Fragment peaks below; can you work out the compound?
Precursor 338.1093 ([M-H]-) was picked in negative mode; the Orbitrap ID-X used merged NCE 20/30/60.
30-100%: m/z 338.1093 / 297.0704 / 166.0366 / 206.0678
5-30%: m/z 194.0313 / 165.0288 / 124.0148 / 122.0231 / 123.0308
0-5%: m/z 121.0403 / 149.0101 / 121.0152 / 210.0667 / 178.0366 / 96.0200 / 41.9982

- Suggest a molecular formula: C13H17N5O6
- Name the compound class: Nucleosides, nucleotides, and analogues / Purine nucleosides
- In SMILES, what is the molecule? C=CCn1c(=O)n(C2OC(CO)C(O)C2O)c2[nH]c(N)nc(=O)c21
